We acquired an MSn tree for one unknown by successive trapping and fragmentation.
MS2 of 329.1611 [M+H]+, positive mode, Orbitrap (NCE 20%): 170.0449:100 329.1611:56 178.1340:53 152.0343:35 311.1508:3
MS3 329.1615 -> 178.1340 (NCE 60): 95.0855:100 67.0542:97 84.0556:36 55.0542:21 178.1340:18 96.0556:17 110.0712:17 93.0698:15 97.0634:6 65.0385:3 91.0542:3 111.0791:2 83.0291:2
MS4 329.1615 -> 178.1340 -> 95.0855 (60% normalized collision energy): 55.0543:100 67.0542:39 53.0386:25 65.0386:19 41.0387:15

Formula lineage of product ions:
C17H21N4O3+ -(C7H5NO3)-> C10H16N3+ -(C3H5N3)-> C7H11+
{"formula": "C17H20N4O3", "smiles": "COc1cc[nH]c(=O)c1C(=O)Nc1cc(C2CC3CCC2C3)[nH]n1"}
